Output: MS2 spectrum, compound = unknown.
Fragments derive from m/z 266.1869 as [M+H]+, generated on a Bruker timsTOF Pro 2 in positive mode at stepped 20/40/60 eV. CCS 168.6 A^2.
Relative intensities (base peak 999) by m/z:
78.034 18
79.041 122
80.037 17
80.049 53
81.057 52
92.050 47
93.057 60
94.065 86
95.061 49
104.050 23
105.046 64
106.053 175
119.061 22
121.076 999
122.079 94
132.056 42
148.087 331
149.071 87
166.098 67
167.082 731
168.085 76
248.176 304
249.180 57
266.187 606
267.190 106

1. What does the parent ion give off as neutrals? H2O (water) to 248.176
2. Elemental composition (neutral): C14H23N3O2
3. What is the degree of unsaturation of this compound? 5
4. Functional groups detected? amide; alcohol; aniline nitrogen; pyridine
5. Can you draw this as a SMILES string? CC(C)CC(CO)NC(=O)c1cc(N(C)C)ccn1
6. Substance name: 4-(dimethylamino)-N-(1-hydroxy-4-methylpentan-2-yl)pyridine-2-carboxamide
